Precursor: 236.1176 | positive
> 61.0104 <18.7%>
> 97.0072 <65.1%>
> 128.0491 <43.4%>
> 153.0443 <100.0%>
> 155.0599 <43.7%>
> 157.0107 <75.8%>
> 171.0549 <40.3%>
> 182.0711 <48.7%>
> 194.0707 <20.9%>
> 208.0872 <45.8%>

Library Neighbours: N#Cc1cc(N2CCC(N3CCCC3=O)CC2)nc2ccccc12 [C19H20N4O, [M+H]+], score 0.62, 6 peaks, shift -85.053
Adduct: [M+H-H2O]+
Formula: C15H15N3O
Precursor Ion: C15H14N3+
Smiles: N#Cc1cc2ccccc2nc1N1CCC(O)CC1
Instrument: Orbitrap ID-X
Collision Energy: 60% (normalized)
